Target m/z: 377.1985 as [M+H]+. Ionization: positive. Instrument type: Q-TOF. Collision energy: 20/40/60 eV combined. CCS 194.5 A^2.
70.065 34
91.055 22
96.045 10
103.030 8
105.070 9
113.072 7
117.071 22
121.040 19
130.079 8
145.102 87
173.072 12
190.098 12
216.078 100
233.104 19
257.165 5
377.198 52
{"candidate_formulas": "C22H24N4O2 (+3.4 ppm), C19H28ClF3N2 (+5.1 ppm), C14H28N6O4S (+5.2 ppm), C15H21FN10O (+7.5 ppm); 68 CHNOPSFCl formulas within 10 ppm", "formula": "C22H24N4O2", "fragments": "233.104 C11H13N4O2+, 216.078 C11H10N3O2+, 190.098 C10H12N3O+, 145.102 C11H13+, 121.040 C6H5N2O+, 117.071 C9H9+, 91.055 C7H7+, 70.065 C4H8N+", "diagnostic_ions": "91.055 = benzyl/tropylium, 70.065 = pyrrolinium (proline/pyrrolidine immonium)", "groups": "nitrile; urea; benzene ring; pyridine; pyrrolidine", "smiles": "N#Cc1ccc(OC2CCN(C(=O)NCC3(Cc4ccccc4)CC3)C2)nc1"}
